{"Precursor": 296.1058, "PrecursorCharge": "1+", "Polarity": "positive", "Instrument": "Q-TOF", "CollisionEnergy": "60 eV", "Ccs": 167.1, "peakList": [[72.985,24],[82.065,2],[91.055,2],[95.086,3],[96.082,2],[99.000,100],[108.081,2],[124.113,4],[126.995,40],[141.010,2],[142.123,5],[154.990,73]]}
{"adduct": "[M+H]+", "formula": "C15H18ClNO3", "smiles": "CC1(C)CN(C(=O)c2ccc(Cl)cc2O)C2COCC21"}
